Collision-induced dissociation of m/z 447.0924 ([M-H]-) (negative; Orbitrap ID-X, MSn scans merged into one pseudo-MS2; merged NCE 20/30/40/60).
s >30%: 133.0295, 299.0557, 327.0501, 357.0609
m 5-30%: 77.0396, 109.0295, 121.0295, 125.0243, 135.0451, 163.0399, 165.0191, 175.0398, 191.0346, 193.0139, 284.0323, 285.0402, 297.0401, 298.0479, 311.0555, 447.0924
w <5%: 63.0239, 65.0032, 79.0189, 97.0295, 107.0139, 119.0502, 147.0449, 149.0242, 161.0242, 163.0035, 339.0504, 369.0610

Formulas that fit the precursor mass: C22H21FO7S (+1.1 ppm), C21H20O11 (-2.0 ppm), C13H18ClF5N8S (+2.9 ppm), C11H22Cl2F4N6O4 (-4.2 ppm); 177 CHNOPSFCl formulas within 5 ppm. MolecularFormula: C21H20O11. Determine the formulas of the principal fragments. 327.0501 C17H11O7-; 299.0557 C16H11O6-; 133.0295 C8H5O2-. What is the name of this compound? Orientin. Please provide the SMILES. C1(O)C(O)C(CO)OC(c2c(O)cc(O)c3c(=O)cc(-c4ccc(O)c(O)c4)oc23)C1O. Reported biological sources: Passiflora incarnata, Vitex polygama, Trollius chinensis, among others.
